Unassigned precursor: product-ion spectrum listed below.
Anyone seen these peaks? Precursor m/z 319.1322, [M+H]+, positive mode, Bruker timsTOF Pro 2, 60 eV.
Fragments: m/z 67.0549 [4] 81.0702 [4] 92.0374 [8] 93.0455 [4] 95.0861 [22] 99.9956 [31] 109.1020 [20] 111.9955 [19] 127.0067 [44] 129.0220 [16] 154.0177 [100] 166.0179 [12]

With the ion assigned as [M+H]+, the free molecule has mass 319.1322 - 1.0073 = 318.1249.
Within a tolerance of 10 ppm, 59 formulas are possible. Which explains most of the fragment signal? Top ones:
C16H19ClN4O +0.6 ppm, 100%
C11H16F2N6O3 -0.9 ppm, 100%
C15H19N4O2P +1.1 ppm, 100%
Fragment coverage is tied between C16H19ClN4O and C11H16F2N6O3; the assignment is C16H19ClN4O (+0.6 ppm, RDBE 9).
Main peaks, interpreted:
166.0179 C7H5ClN3+, loss of C9H15NO
154.0177 C6H5ClN3+, loss of C10H15NO
109.1020 C8H13+, loss of C8H7ClN4O
95.0861 C7H11+, loss of C9H9ClN4O
81.0702 C6H9+, loss of C10H11ClN4O
67.0549 C5H7+, loss of C11H13ClN4O
For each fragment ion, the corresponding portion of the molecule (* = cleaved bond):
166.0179 *Cc1nnc2c(Cl)cccn12
154.0177 *c1nnc2c(Cl)cccn12
109.1020 *CC1CC2CCC1C2
95.0861 *C1CC2CCC1C2
Structure: O=C(CC1CC2CCC1C2)NCc1nnc2c(Cl)cccn12 (C16H19ClN4O).
